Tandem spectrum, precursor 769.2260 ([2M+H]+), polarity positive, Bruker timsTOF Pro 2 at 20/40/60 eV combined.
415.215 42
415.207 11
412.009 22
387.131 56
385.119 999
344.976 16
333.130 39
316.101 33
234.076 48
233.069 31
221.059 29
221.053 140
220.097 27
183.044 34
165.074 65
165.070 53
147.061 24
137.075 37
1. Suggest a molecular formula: C18H16F4N2O3
2. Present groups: amide; benzene ring; pyridine; trifluoromethyl; aryl fluoride
3. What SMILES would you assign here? O=C(NC1CCCOc2ccc(F)cc21)c1ccc(OCC(F)(F)F)nc1
